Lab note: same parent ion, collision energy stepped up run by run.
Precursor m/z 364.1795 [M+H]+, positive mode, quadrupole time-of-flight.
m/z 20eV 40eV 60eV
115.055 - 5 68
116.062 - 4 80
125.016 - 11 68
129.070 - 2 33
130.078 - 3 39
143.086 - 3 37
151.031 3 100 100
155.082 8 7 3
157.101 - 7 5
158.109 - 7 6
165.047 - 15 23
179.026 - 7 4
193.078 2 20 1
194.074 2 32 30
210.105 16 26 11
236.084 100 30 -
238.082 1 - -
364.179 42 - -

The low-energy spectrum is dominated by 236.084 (C13H15ClNO+), the high-energy spectrum by 151.031 (C9H8Cl+).
Question: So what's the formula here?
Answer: C19H26ClN3O2
Question: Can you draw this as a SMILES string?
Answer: CN1CC(CNC(=O)N2CCC(C)(c3cccc(Cl)c3)CC2)CC1=O
